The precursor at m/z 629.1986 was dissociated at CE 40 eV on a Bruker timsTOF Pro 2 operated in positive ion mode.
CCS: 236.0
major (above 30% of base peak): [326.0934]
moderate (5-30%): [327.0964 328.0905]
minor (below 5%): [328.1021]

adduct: [2M+Na]+
formula: C15H17N3O2S
fragments: 326.0934 C15H17N3NaO2S+
